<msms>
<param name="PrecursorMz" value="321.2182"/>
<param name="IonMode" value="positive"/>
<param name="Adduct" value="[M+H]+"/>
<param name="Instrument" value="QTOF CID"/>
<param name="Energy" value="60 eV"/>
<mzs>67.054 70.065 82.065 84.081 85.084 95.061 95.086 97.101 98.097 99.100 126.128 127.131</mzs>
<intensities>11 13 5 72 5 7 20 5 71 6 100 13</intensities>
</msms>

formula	C18H28N2O3
smiles	CCC1CCCCN1CC(=O)NCCOc1ccccc1OC
